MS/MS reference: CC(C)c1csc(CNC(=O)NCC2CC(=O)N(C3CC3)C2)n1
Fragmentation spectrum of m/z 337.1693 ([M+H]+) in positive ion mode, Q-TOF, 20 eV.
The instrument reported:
<pre>
157.0798[100] C7H13N2S+
337.1698[85] C16H25N4O2S+
183.0591[42] C8H11N2OS+
140.0532[27] C7H10NS+
155.1184[22] C8H15N2O+
159.0762[6]
72.0812[3] C4H10N+
185.0562[3]
</pre>
Collision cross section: 174.9
